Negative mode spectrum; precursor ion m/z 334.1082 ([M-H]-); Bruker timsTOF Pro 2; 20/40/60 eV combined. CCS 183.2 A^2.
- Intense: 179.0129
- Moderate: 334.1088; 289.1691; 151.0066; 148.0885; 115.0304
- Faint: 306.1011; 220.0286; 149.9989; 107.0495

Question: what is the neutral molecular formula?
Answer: C15H18ClN5O2
Question: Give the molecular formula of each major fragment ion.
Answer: 179.0129 C7H4ClN4-
Question: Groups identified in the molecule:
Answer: amide; benzene ring; aryl chloride
Question: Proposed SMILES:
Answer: CC1(C)CC(NC(=O)c2ccc(-n3cnnn3)cc2Cl)CCO1
Question: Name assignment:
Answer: 2-chloro-N-(2,2-dimethyloxan-4-yl)-4-(1H-1,2,3,4-tetrazol-1-yl)benzamide
